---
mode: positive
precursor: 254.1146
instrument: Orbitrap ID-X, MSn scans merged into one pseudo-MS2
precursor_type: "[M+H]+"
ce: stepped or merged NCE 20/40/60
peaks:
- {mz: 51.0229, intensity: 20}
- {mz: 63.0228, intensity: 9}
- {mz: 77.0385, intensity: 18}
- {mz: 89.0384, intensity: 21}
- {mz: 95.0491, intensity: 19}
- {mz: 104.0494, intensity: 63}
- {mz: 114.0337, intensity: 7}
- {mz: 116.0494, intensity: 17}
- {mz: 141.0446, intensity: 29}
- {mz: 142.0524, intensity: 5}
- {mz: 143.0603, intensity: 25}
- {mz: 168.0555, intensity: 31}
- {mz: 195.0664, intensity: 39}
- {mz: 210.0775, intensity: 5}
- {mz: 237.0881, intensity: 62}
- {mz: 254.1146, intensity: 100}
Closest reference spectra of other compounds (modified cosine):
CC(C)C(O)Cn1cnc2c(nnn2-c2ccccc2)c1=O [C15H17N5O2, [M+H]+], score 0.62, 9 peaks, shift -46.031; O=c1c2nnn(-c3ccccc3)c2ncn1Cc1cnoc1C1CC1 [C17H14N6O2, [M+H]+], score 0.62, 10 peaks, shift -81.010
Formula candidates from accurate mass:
C8H16FN3O5 (-0.3 ppm), C12H11N7 (-1.1 ppm), C14H14F3N (-2.0 ppm), C9H20FN3S2 (-3.7 ppm); 8 CHNOPSFCl formulas within 5 ppm
From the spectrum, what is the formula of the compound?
C12H11N7
Precursor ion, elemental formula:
C12H12N7+
What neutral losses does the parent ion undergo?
H3N (ammonia) to 237.0881
Superclass/class:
Pteridines and derivatives
functional_groups:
benzene ring, pyrimidine
Structure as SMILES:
Nc1nc(N)c2nc(-c3ccccc3)c(N)nc2n1
Name:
triamterene
